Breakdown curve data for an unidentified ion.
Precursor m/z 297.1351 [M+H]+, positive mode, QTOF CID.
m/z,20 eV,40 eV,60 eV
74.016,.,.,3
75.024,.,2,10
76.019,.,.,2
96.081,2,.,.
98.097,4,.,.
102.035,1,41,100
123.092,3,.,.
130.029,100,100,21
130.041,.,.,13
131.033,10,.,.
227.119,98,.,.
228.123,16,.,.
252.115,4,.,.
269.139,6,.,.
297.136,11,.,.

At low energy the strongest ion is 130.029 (C8H4NO+), but at high energy 102.035 (C7H4N+) outgrows it.
FRAGMENTS: 227.119 C14H15N2O+; 130.041 C7H4N3+; 130.029 C8H4NO+; 102.035 C7H4N+; 75.024 C6H3+
FORMULA: C16H16N4O2
SMILES: N#Cc1ccc(C(=O)N2CCCCCC2c2ncon2)cc1
NAME: 4-[2-(1,2,4-oxadiazol-3-yl)azepane-1-carbonyl]benzonitrile
